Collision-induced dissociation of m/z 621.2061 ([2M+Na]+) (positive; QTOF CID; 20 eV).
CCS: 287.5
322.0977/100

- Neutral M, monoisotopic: 299.1081
- What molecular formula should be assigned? C13H15F2N3O3
- Precursor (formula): C26H30F4N6NaO6+
